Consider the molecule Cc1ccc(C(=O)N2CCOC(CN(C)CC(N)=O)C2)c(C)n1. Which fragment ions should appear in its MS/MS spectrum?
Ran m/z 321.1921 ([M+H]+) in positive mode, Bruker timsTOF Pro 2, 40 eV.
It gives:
[77.0394,5]
[79.0554,10]
[106.0656,84]
[127.0870,3]
[134.0606,100]
[136.0757,3]
